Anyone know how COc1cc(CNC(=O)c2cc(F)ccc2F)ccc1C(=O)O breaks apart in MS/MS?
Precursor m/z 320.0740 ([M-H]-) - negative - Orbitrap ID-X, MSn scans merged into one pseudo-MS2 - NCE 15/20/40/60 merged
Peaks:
93.014 ... 100% = C6H2F-, 113.021 ... 61% = C6H3F2-, 73.008 ... 60% = C6H-, 118.030 ... 29% = C7H4NO-, 276.084 ... 17% = C15H12F2NO2-, 162.056 ... 12% = C9H8NO2-, 320.074 ... 9% = C16H12F2NO4-, 134.061 ... 7% = C8H8NO-, 41.998 ... 7% = CNO-, 72.001 ... 6% = C6-, 160.040 ... 4% = C9H6NO2-, 132.045 ... 3% = C8H6NO-, 206.046 ... 3% = C10H8NO4-, 90.035 ... 2%
